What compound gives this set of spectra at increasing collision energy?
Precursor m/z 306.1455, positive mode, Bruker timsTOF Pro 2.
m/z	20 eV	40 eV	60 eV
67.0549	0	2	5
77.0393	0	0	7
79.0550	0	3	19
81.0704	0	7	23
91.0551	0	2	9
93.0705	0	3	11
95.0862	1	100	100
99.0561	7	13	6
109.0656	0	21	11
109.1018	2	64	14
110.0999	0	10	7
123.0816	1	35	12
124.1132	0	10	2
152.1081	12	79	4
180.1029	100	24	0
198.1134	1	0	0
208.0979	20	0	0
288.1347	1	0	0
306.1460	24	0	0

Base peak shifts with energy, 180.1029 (C10H14NO2+) first, then 95.0862 (C7H11+) at the top of the ramp.
By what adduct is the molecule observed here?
[M+H]+
Assign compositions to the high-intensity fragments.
208.0979 C11H14NO3+, 180.1029 C10H14NO2+, 152.1081 C9H14NO+, 123.0816 C8H11O+, 109.1018 C8H13+, 109.0656 C7H9O+, 99.0561 C4H7N2O+, 95.0862 C7H11+
Neutral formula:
C15H19N3O4
SMILES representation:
Cc1cc(NC(=O)CN2C(=O)CC3(CCCCC3)C2=O)no1
